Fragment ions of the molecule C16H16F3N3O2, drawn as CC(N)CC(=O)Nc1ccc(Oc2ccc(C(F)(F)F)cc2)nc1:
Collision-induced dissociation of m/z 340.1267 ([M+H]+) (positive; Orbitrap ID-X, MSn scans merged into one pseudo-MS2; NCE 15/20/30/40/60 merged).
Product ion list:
m=44.049;h=40
m=56.049;h=6
m=66.034;h=4
m=80.049;h=12
m=93.045;h=9
m=94.052;h=10
m=107.060;h=10
m=111.055;h=30
m=119.036;h=5
m=135.055;h=20
m=224.068;h=7
m=235.068;h=4
m=252.063;h=7
m=255.074;h=77
m=297.085;h=100
m=340.127;h=41
